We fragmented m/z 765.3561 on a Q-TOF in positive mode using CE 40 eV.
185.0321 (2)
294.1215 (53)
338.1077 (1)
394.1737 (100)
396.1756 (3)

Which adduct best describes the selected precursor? [2M+Na]+. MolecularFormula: C20H25N3O4. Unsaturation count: 10. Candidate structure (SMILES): CC(C)(C)OC(=O)N1CC2CCC(OC(=O)c3cn4ccccc4n3)C2C1. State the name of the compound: tert-butyl 4-{imidazo[1,2-a]pyridine-2-carbonyloxy}-octahydrocyclopenta[c]pyrrole-2-carboxylate.
